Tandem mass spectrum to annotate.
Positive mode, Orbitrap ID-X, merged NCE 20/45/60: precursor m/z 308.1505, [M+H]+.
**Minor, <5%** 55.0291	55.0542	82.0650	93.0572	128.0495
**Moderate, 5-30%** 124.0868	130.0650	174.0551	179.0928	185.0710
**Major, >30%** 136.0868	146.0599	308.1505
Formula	C17H17N5O
Rdbe	12
Smiles	O=C(NCc1nnc2n1CCCC2)c1ccc2ccccc2n1
